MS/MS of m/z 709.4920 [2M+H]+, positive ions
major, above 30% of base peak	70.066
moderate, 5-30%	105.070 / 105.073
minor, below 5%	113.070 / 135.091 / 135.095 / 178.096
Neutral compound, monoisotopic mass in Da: 354.2420. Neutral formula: C21H30N4O. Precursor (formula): C42H61N8O2+. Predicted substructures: urea; benzene ring; pyrrolidine; pyrazole. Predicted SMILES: Cc1ccccc1C(CC(C)C)NC(=O)N1CCCC1c1cnn(C)c1. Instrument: Bruker timsTOF Pro 2. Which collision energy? 60 eV. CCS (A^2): 270.9.
